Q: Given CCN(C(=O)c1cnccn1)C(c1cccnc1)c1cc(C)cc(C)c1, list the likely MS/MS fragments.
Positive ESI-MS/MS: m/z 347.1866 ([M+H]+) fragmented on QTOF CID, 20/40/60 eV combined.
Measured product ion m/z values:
106.041 4 C5H4N3+
166.066 4
167.073 3
180.081 16 C13H10N+
181.089 63 C13H11N+
195.105 5 C14H13N+
196.113 100 C14H14N+
198.125 3
347.187 15 C21H23N4O+
